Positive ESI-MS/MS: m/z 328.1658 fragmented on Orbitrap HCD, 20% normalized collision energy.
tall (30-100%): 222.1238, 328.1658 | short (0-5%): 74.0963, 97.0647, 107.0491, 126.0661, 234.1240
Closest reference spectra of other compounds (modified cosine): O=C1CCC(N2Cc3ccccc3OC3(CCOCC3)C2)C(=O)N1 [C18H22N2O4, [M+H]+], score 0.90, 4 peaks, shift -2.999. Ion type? [M+H]+. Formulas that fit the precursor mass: C18H21N3O3 (+0.7 ppm), C14H25F3NO2P (+3.1 ppm), C13H30ClN3S2 (+4.8 ppm); 19 CHNOPSFCl formulas within 5 ppm. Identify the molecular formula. C18H21N3O3. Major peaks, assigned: 222.1238 C11H16N3O2+, 107.0491 C7H7O+. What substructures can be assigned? alcohol; benzene ring; pyrimidine. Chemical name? (2-{4,5-dihydro-3H-spiro[1,4-benzoxazepine-2,4'-oxan]-4-yl}pyrimidin-4-yl)methanol. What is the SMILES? OCc1ccnc(N2Cc3ccccc3OC3(CCOCC3)C2)n1.
